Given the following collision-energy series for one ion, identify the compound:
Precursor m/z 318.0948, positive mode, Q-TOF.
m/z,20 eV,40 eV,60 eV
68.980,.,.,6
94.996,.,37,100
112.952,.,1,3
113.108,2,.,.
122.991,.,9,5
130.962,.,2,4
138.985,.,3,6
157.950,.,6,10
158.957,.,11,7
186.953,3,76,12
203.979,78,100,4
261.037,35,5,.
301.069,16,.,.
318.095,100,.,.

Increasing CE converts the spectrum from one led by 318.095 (C12H20N3O3S2+) to one led by 94.996 (C5H3S+).
ADDUCT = [M+H]+
FRAGMENTS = 301.069 C12H17N2O3S2+; 261.037 C9H13N2O3S2+; 203.979 C6H6NO3S2+; 186.953 C6H3O3S2+; 158.957 C5H3O2S2+; 94.996 C5H3S+
FORMULA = C12H19N3O3S2
SMILES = Cc1sc(C(=O)N2CC(C)NC(C)C2)cc1S(N)(=O)=O
NAME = 5-(3,5-dimethylpiperazine-1-carbonyl)-2-methylthiophene-3-sulfonamide
